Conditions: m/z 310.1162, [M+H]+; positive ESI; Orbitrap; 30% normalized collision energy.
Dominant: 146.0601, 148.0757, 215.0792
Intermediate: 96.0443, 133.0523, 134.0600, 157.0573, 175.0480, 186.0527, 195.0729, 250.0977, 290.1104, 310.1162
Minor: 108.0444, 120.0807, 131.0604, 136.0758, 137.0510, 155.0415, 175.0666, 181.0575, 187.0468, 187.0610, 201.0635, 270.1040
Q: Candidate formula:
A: C15H14F3N3O
Q: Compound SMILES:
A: FC(F)(F)c1cccnc1N1CC(COc2cccnc2)C1
